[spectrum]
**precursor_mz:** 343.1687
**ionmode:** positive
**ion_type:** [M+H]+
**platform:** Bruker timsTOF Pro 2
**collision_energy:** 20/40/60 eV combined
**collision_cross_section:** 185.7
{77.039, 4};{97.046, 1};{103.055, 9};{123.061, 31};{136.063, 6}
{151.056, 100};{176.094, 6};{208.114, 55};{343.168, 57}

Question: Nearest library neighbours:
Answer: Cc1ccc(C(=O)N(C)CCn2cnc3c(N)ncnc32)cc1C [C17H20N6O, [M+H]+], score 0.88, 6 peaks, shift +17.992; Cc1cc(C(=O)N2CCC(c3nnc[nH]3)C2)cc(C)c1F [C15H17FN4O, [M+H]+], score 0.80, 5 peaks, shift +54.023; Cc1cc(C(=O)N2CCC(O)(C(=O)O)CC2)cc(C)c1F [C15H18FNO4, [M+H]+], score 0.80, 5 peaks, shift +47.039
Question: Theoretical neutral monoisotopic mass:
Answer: 342.1604
Question: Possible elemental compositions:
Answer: C14H20F2N6O2 (-0.5 ppm), C11H27ClN6O2S (+2.8 ppm), C17H19FN6O (+2.9 ppm); 54 CHNOPSFCl formulas within 10 ppm
Question: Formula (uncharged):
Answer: C17H19FN6O
Question: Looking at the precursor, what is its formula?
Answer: C17H20FN6O+
Question: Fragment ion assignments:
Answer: 208.114 C12H15FNO+, 176.094 C8H10N5+, 151.056 C9H8FO+, 123.061 C8H8F+
Question: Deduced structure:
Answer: Cc1cc(C(=O)NCCCn2cnc3c(N)ncnc32)cc(C)c1F
